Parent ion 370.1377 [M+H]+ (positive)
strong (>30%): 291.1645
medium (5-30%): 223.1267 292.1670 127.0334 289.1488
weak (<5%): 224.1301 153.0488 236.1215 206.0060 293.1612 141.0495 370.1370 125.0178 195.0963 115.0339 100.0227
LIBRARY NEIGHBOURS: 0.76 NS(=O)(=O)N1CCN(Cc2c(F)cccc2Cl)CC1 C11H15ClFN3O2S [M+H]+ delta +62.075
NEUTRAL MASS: 369.1293
FORMULA: C15H23N5O2S2
PRECURSOR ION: C15H24N5O2S2+
SMILES: Cc1nc(N2CCC(CCCn3ccnc3)CC2)sc1S(N)(=O)=O
INSTRUMENT: Bruker timsTOF Pro 2
COLLISION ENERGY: stepped 20/40/60 eV
CCS: 176.4
